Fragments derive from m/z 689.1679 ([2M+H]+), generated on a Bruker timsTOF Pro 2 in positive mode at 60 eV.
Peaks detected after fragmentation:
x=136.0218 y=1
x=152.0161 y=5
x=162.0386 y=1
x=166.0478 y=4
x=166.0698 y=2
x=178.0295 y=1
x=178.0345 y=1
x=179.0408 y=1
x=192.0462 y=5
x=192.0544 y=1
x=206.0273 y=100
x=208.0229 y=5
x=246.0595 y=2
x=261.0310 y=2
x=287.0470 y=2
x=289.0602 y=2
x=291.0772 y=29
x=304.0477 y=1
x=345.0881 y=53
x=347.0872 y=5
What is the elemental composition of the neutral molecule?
C15H15F3N2O2S
Structure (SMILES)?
C=CCN(CC(F)(F)F)C(=O)c1ccc2c(c1)NC(=O)CCS2
